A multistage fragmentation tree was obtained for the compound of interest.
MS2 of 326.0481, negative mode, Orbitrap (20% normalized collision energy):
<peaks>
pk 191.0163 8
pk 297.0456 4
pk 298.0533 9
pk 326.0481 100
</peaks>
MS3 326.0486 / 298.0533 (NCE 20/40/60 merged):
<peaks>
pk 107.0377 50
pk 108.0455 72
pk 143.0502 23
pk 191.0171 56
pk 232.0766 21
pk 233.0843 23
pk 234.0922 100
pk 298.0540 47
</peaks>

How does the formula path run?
C17H12NO4S-, minus CO gives C16H12NO3S-
1. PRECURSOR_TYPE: [M-H]-
2. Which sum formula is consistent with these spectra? C17H13NO4S
3. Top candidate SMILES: O=S(=O)(Nc1ccc2c(c1)OCO2)c1ccc2ccccc2c1
